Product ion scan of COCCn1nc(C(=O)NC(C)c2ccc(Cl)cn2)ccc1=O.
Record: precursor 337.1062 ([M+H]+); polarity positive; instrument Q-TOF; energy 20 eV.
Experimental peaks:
Minor, up to 5%: 181.061 [C8H9N2O3+] | Intermediate, 5 to 30%: 166.062 [C7H8N3O2+] 305.081 [C14H14ClN4O2+] 198.088 [C8H12N3O3+] | Dominant, over 30%: 140.027 [C7H7ClN+] 337.107 [C15H18ClN4O3+]
